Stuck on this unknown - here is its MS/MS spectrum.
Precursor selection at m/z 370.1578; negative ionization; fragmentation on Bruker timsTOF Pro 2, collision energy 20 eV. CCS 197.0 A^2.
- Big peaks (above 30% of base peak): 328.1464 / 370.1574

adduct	[M-H]-
neutral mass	371.1645
precursor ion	C20H21FN3O3-
fragments	328.1464 C18H19FN3O2-
formula	C20H22FN3O3
groups	amide, benzene ring, pyridine, piperidine, aryl fluoride
smiles	CC(=O)N1CCCC(C(=O)NCc2ccc(Oc3cccc(F)c3)nc2)C1
